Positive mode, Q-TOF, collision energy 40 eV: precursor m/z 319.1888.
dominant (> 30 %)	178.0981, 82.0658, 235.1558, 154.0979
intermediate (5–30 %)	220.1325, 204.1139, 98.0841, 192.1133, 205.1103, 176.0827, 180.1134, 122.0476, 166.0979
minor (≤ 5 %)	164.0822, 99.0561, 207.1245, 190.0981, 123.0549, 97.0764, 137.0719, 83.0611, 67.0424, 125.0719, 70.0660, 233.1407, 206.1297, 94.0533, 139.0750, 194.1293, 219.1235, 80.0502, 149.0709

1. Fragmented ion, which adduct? [M+H]+
2. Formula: C15H22N6O2
3. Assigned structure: C1CN(c2nc(C)nc(OC)c2C)CC(c2nc(C)no2)N1C
4. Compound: 4-methoxy-2,5-dimethyl-6-[4-methyl-3-(3-methyl-1,2,4-oxadiazol-5-yl)piperazin-1-yl]pyrimidine
